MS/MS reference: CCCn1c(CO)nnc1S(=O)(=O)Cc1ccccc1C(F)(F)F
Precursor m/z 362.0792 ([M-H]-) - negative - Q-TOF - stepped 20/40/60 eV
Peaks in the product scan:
112.986:1.00 332.068:0.47 [C13H13F3N3O2S-] 145.027:0.44 [C7H4F3-]
362.080:0.31 [C14H15F3N3O3S-] 220.989:0.18 [C8H4F3O2S-] 68.995:0.12 [CF3-]
247.998:0.05 159.042:0.05 [C8H6F3-] 144.022:0.03
184.036:0.02
